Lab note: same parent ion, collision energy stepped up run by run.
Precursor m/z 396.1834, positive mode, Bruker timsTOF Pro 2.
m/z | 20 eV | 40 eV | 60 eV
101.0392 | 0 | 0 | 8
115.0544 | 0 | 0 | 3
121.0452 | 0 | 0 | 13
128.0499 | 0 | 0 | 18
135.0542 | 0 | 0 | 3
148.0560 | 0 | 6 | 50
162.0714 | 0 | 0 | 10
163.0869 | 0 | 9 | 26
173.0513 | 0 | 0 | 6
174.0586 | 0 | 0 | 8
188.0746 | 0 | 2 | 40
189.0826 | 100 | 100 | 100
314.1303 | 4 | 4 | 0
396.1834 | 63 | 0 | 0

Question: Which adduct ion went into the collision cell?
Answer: [M+H]+
Question: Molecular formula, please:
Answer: C21H22FN5O2
Question: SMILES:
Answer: Cn1ccnc1C(NC(=O)c1cc(N2CCOCC2)ccn1)c1ccccc1F
